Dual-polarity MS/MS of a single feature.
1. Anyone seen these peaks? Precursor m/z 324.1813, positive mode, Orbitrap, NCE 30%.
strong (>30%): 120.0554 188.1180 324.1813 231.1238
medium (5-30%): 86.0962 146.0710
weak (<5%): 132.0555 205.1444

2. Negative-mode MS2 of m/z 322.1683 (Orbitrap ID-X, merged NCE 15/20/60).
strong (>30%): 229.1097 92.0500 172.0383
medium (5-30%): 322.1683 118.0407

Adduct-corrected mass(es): 323.1740 from 324.1813 as [M+H]+; 323.1756 from 322.1683 as [M-H]-.
Question: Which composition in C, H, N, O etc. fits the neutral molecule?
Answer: C18H21N5O
Question: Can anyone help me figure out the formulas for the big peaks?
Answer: from the [M-H]- precursor, 229.1097 C12H13N4O-, 118.0407 C6H4N3-, 92.0500 C6H6N-
Question: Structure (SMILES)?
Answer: CC(C)CC(NC(=O)Nc1ccccc1)c1nnc2ccccn12
